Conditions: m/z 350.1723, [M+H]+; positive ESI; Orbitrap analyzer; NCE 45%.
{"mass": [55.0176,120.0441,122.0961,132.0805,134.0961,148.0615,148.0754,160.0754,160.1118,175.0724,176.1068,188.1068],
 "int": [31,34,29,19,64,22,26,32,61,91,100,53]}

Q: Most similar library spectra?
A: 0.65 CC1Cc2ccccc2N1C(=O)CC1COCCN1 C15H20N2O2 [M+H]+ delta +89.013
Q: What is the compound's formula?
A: C18H19N7O
Q: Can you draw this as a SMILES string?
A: CCN(C(=O)C1CN(c2cc(-n3cncn3)ncn2)C1)c1ccccc1
